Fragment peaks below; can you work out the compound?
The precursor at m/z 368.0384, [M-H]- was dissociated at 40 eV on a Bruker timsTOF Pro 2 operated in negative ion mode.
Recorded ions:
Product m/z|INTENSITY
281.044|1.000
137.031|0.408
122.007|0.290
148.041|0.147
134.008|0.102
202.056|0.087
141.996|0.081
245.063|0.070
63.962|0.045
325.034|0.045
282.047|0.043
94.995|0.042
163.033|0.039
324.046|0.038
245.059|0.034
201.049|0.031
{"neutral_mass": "369.0453", "precursor_ion": "C14H14N3O5S2-", "fragments": "325.034 C13H13N2O4S2-, 324.046 C13H14N3O3S2-, 281.044 C12H13N2O2S2-, 141.996 C5H4NO2S-, 137.031 C7H7NS-, 134.008 C7H4NS-, 122.007 C6H4NS-, 63.962 O2S-", "neutral_losses": "CHNO (isocyanic acid) to 325.034; CO2 (carbon dioxide) to 324.046", "formula": "C14H15N3O5S2", "rdbe": "9", "groups": "carboxylic acid; amide; aniline nitrogen; sulfonamide; thioether; benzene ring", "smiles": "CSc1cc(C(=O)O)ccc1NS(=O)(=O)c1cc(C(N)=O)n(C)c1"}
